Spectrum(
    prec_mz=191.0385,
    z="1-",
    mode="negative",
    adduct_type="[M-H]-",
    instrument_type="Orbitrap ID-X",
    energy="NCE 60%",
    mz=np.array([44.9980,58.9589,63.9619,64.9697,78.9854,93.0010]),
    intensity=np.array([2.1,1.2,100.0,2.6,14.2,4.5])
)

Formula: C7H12O4S
Smiles: CC1CC(C(=O)O)CCS1(=O)=O
